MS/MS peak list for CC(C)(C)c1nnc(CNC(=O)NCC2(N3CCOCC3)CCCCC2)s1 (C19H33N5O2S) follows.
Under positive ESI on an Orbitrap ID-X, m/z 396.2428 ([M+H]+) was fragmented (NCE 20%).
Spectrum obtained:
172.0903 78 C7H14N3S+
199.1811 4 C11H23N2O+
225.1599 51 C12H21N2O2+
309.1748 44 C15H25N4OS+
396.2424 100 C19H34N5O2S+
